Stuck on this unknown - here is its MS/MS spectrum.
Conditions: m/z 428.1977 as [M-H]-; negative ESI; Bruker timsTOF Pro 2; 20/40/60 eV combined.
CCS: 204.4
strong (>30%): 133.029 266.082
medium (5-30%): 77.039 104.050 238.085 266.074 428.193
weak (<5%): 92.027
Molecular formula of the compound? C26H27N3O3
Q: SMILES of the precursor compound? c1cccc(N2CCN(C(=O)COc3cccc(C(=O)NCc4ccccc4)c3)CC2)c1
